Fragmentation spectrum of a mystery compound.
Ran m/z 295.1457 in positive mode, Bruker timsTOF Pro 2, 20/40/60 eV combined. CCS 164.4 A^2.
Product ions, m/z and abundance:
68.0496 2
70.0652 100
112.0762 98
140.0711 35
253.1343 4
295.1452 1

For [M+H]+ the neutral molecule weighs 295.1457 - 1.0073 = 294.1384.
26 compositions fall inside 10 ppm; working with C15H19FN2O3 (+1.5 ppm; RDBE 7).
Fragment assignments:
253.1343 C13H18FN2O2+, loss of ketene (C2H2O)
140.0711 C7H10NO2+, loss of C8H10FNO
112.0762 C6H10NO+, loss of C9H10FNO2
70.0652 C4H8N+, loss of C11H12FNO3; pyrrolinium (proline/pyrrolidine immonium)
Confirmed: CC(=O)N1CCCC1C(=O)NCCOc1cccc(F)c1 (C15H19FN2O3).
